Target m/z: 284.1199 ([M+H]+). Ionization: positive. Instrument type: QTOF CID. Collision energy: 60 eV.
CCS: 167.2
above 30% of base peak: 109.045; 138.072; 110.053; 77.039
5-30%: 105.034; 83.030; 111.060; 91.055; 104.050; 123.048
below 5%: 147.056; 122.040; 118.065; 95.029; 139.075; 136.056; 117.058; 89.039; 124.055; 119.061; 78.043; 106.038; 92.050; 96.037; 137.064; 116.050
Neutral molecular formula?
C16H14FN3O
Annotation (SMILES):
C(Nc1ccc(C)c(F)c1)c1nnc(-c2ccccc2)o1
